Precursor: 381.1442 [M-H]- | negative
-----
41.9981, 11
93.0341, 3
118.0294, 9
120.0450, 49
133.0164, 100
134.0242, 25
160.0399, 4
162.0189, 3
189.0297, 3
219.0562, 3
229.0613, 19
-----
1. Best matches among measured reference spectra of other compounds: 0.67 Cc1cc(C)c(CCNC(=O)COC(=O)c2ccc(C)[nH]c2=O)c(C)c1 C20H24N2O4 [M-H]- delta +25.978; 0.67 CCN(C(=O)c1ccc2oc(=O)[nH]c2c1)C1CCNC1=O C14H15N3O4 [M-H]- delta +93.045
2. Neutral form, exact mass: 382.1529
3. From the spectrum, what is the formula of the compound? C21H22N2O5
4. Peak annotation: 229.0613 C12H9N2O3-, 160.0399 C9H6NO2-, 134.0242 C7H4NO2-, 133.0164 C7H3NO2-, 120.0450 C7H6NO-, 118.0294 C7H4NO-, 93.0341 C6H5O-, 41.9981 CNO-
5. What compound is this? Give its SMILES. COc1ccccc1CN(CC1CCCO1)C(=O)c1cccc2[nH]c(=O)oc12
6. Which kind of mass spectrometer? Orbitrap ID-X
7. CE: NCE 60%
